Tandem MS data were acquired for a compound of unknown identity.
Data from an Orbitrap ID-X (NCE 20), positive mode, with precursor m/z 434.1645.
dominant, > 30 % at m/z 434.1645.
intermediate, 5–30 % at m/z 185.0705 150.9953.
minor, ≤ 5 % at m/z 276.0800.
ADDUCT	[M+H]+
NEUTRAL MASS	433.1572
FRAGMENTS	276.0800 C13H14N3O2S+, 185.0705 C11H9N2O+, 150.9953 C6H3N2OS+
FORMULA	C23H23N5O2S
GROUPS	amide; benzene ring; piperidine; thiophene; pyrazole
SMILES	Cn1nc(-c2ccccc2)cc1C(=O)N1CCCC(Cc2nc(-c3ccsc3)no2)C1
